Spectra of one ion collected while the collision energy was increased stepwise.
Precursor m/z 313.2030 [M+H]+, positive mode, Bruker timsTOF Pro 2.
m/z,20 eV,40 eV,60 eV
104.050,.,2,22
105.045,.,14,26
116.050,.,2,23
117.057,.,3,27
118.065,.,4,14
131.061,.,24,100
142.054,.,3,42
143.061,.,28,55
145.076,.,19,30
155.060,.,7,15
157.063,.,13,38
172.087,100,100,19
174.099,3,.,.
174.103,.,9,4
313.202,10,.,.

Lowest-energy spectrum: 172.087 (C10H10N3+) on top. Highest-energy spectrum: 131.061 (C8H7N2+) on top.
Deduce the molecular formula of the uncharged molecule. C18H24N4O. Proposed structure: Cn1cc(CN2CCOCC3(CCC3)C2)c(-c2cccnc2)n1. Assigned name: 9-{[1-methyl-3-(pyridin-3-yl)-1H-pyrazol-4-yl]methyl}-6-oxa-9-azaspiro[3.6]decane.
